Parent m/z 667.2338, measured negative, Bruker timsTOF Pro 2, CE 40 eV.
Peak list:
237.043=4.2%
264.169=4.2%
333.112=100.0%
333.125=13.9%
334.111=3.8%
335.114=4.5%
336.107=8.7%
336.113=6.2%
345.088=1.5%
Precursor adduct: [2M-H]-. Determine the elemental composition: C16H19ClN4O2.
